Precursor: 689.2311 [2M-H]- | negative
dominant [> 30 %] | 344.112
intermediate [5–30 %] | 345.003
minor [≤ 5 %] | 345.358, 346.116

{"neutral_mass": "345.1188", "formula": "C16H18F3NO4", "fragments": "344.112 C16H17F3NO4-", "instrument": "Bruker timsTOF Pro 2", "collision_energy": "20 eV", "ccs": "242.9"}
